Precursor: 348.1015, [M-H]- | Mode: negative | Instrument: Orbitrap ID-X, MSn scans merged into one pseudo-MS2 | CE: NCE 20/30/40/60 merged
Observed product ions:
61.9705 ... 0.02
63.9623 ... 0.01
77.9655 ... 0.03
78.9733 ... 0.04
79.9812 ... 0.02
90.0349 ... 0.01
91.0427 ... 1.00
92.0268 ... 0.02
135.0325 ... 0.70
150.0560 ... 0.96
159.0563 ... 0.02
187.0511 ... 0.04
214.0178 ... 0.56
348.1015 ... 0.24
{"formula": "C16H19N3O4S", "smiles": "COC(=O)c1ccc(S(=O)(=O)NCc2cnn3c2CCCC3)cc1"}
